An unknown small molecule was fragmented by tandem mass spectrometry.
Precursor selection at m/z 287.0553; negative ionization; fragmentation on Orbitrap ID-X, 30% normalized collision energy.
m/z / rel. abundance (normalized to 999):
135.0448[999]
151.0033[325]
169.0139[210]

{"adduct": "[M-H]-", "formula": "C15H12O6", "smiles": "O=C(C=Cc1ccc(O)c(O)c1)c1ccc(O)c(O)c1O", "name": "Okanin", "reported_from": "Cacia confusa, Acacia confusa, Bidens pilosa and others"}
